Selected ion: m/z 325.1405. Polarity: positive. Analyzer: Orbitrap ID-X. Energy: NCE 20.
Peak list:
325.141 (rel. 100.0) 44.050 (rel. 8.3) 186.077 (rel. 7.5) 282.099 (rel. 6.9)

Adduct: [M+H]+
Neutral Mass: 324.1335
Formula: C16H16N6O2
Fragments: 282.099 C14H12N5O2+; 186.077 C9H8N5+; 44.050 C2H6N+
Smiles: c1cnn(-c2cc(-c3noc(C45CNCC4COC5)n3)ccn2)c1
